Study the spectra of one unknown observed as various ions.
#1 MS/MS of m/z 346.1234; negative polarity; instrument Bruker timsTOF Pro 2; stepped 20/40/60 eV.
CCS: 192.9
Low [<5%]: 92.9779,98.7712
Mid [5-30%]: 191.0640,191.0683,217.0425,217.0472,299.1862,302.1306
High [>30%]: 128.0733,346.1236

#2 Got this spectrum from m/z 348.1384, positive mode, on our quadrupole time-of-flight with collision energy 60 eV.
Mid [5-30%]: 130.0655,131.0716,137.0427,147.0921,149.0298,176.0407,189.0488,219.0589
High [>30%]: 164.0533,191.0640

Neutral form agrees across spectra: 347.1307 from 346.1234 as [M-H]-, 347.1311 from 348.1384 as [M+H]+.
FORMULA	C17H21N3O3S
FRAGMENTS	from the [M-H]- precursor, 217.0425 C11H9N2OS-; 191.0640 C10H11N2S-; 128.0733 C6H10NO2-
SMILES	Cc1nc(SCC(=O)N2CCC(C(=O)O)CC2)c(C#N)c(C)c1C
